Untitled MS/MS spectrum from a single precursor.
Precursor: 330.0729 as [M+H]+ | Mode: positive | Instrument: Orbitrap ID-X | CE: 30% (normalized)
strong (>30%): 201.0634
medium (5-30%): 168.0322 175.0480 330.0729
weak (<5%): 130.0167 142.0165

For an [M+H]+ ion, the uncharged species has mass 330.0729 - 1.0073 = 329.0656 Da.
How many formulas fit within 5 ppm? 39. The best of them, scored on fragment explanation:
C10H14F3N3O4S -0.3 ppm, 100%
C13H11ClF3N5 +0.4 ppm, 100%
C11H18F2NO4PS -1.8 ppm, 100%
C9H12F4N5O2P -2.6 ppm, 100%
C10H12ClF4N5O -3.1 ppm, 100%
Rather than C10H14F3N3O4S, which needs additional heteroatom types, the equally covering C13H11ClF3N5 is selected (+0.4 ppm, RDBE 9).
MS2 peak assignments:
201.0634 C9H8F3N2+, loss of C4H4ClN3
175.0480 C7H6F3N2+, loss of C6H6ClN3
168.0322 C7H7ClN3+, loss of C6H5F3N2
142.0165 C5H5ClN3+, loss of C8H7F3N2
130.0167 C4H5ClN3+, loss of C9H7F3N2
Candidate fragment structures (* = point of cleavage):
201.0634 *C1CN(c2cc(C(F)(F)F)ccn2)C1
168.0322 *CC(C*)Nc1ncc(Cl)cn1
142.0165 *C(*)Nc1ncc(Cl)cn1
130.0167 *Nc1ncc(Cl)cn1
Our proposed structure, FC(F)(F)c1ccnc(N2CC(Nc3ncc(Cl)cn3)C2)c1, matches the formula C13H11ClF3N5.
